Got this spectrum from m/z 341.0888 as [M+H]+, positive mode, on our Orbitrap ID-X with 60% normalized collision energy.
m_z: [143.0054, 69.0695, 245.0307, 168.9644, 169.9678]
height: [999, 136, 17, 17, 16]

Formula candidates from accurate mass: C16H18ClFN2OS (+0.8 ppm), C18H22Cl2S (-1.2 ppm), C14H14F2N4O2S (+2.9 ppm), C10H14F2N4O7 (-4.5 ppm); 47 CHNOPSFCl formulas within 5 ppm. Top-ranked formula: C16H18ClFN2OS. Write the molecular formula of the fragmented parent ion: C16H19ClFN2OS+. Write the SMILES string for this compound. O=C(C1CCCC1)N1CCN=C1SCc1c(F)cccc1Cl.
